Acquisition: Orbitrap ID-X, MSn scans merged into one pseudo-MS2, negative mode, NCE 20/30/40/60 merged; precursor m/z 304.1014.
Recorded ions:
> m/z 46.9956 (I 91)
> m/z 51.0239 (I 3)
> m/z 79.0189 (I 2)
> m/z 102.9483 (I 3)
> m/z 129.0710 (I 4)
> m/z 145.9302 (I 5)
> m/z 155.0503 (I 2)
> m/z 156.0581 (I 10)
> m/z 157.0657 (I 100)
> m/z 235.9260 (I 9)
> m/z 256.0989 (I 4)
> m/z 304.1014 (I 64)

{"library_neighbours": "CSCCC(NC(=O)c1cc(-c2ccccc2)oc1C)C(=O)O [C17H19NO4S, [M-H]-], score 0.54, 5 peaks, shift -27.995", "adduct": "[M-H]-", "neutral_mass": "305.1086", "formula": "C16H19NO3S", "precursor_ion": "C16H18NO3S-", "fragments": "256.0989 C15H14NO3-, 157.0657 C11H9O-, 156.0581 C11H8O-, 129.0710 C10H9-, 46.9956 CH3S-", "neutral_losses": "CH4S (methanethiol) to 256.0989", "groups": "carboxylic acid, secondary amine, thioether, benzene ring, furan", "smiles": "CSCCC(NCc1ccc(-c2ccccc2)o1)C(=O)O"}
